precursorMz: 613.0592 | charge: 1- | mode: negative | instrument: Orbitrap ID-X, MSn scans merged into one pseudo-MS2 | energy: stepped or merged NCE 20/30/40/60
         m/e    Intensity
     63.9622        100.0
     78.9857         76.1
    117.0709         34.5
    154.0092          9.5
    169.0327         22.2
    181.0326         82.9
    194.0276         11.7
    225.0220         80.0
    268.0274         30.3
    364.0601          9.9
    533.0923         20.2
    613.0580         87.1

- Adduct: [M-H]-
- Write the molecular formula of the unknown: C29H24Cl2N2O7S
- Assign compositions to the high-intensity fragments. 181.0326 C9H9O2S-; 78.9857 CH3O2S-; 63.9622 O2S-
- Ring/double-bond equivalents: 18
- Substructures: carboxylic acid; amide; sulfone; benzene ring; furan; aryl chloride
- Can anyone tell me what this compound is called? Lifitegrast
- Proposed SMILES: CS(=O)(=O)c1cccc(CC(NC(=O)c2c(Cl)cc3c(c2Cl)CCN(C(=O)c2ccc4ccoc4c2)C3)C(=O)O)c1
